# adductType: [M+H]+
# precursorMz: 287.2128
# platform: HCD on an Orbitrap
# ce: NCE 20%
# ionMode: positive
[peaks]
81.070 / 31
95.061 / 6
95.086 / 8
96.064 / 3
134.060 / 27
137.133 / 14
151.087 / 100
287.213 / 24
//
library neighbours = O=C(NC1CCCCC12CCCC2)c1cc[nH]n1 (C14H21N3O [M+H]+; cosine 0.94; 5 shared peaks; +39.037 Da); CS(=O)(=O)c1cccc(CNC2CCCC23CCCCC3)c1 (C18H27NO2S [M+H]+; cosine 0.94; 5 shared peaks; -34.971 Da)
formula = C18H26N2O
fragments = 151.087 C8H11N2O+; 137.133 C10H17+; 134.060 C8H8NO+; 95.086 C7H11+; 81.070 C6H9+
rdbe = 7
smiles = NC(=O)c1ccc(CNC2CCCCC23CCCC3)cc1
